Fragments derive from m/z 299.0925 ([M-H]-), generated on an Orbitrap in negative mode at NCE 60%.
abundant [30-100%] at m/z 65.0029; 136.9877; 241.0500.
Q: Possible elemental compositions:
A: C17H16O5 (0.0 ppm), C11H9FN10 (+0.7 ppm), C15H18F2O2S (+0.7 ppm), C8H10F2N10O (-3.1 ppm), C18H17FOS (+4.5 ppm); 23 CHNOPSFCl formulas within 5 ppm
Q: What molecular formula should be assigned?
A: C17H16O5
Q: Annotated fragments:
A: 241.0500 C14H9O4-
Q: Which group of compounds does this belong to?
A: Linear 1,3-diarylpropanoids / Cinnamylphenols
Q: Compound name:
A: (E)-1-(3,4-dihydroxy-2,6-dimethoxyphenyl)-3-phenylprop-2-en-1-one
Q: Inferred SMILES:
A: COc1cc(O)c(O)c(OC)c1C(=O)C=Cc1ccccc1
